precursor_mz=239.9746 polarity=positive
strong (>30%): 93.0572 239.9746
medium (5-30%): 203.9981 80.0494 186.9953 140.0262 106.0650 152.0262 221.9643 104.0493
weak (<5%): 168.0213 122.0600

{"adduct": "[M+H]+", "formula": "C8H8Cl3NO", "fragments": "203.9981 C8H8Cl2NO+, 93.0572 C6H7N+, 80.0494 C5H6N+", "class": "Organoheterocyclic compounds / Pyridines and derivatives", "smiles": "OC(Cc1ccncc1)C(Cl)(Cl)Cl", "name": "PETCM", "instrument": "Orbitrap ID-X", "collision_energy": "stepped or merged NCE 20/45/60"}
